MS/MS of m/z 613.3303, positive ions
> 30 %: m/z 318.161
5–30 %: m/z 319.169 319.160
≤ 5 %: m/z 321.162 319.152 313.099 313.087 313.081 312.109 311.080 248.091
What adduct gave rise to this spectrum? [2M+Na]+. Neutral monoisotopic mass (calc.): 295.1718. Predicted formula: C15H25N3OS. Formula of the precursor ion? C30H50N6NaO2S2+. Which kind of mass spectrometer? Bruker timsTOF Pro 2. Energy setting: 40 eV. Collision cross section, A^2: 251.0.
